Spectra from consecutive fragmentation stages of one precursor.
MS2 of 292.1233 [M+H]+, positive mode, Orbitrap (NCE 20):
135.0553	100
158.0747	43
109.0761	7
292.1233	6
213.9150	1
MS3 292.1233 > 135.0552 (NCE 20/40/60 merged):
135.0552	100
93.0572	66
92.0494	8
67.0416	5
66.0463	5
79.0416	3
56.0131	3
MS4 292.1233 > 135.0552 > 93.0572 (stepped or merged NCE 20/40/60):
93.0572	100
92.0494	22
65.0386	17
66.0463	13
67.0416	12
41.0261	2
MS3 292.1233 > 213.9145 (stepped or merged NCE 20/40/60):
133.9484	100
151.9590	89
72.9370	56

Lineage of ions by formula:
C13H18N5OS+ -(C6H11N3S)-> C7H7N2O+ -(CNO)-> C6H7N+
FORMULA	C13H17N5OS
SMILES	c1ncccc1CNC(=O)Nc1nc(C(C)(C)C)ns1
NAME	3-(3-tert-butyl-1,2,4-thiadiazol-5-yl)-1-[(pyridin-3-yl)methyl]urea
